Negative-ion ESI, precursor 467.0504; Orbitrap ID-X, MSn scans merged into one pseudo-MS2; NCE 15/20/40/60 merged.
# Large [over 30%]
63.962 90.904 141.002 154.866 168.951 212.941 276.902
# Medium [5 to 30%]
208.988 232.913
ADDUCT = [M+Cl]-
FORMULA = C19H21BrN4O3
GROUPS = amide; lactam; methoxy; benzene ring; pyrazole; aryl bromide
SMILES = COc1ccc(N2CC(C(=O)N3CC(Cn4cc(Br)cn4)C3)CC2=O)cc1
